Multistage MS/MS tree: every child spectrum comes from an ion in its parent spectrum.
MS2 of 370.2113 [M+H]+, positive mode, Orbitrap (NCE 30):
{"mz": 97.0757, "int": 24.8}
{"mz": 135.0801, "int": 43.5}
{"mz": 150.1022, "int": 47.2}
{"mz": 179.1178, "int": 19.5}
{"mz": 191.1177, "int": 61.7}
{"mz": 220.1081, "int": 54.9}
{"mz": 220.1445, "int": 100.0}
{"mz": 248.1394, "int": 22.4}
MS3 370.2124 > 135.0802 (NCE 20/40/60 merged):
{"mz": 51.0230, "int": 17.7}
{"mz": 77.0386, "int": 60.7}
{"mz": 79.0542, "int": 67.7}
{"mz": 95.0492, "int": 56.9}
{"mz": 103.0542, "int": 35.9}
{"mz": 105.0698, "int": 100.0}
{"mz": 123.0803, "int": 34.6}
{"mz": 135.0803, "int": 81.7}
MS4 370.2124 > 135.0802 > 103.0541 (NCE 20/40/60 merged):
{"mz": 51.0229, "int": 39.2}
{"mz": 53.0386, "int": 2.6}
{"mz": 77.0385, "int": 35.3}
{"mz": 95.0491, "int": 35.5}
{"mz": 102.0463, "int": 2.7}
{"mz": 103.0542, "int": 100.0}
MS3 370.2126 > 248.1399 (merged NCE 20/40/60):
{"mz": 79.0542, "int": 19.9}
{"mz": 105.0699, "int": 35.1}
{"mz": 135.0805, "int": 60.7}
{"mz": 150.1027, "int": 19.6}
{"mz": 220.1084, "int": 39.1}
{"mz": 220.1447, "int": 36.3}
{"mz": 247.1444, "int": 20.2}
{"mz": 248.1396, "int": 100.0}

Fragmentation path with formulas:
C21H28N3O3+ -(C12H17N3O2)-> C9H11O+ -(CH4O)-> C8H7+
C21H28N3O3+ -(C8H10O)-> C13H18N3O2+
FORMULA	C21H27N3O3
SMILES	Cc1ccc(C)c(OCC(=O)N2CCC3CCC32c2nnc(C(C)C)o2)c1
